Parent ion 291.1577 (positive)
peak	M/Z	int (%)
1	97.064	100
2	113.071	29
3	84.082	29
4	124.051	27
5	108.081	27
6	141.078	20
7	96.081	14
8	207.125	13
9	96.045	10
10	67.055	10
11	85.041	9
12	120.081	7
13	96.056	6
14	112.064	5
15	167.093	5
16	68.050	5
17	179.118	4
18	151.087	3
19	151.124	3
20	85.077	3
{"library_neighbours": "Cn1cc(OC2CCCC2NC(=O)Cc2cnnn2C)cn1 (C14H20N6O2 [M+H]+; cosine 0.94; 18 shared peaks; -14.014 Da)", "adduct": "[M+H]+", "formula": "C13H18N6O2", "precursor_ion": "C13H19N6O2+", "groups": "amide, pyrazole", "smiles": "Cn1nncc1CC(=O)NC1CCCC1Oc1cn[nH]c1", "instrument": "Bruker timsTOF Pro 2", "collision_energy": "40 eV"}
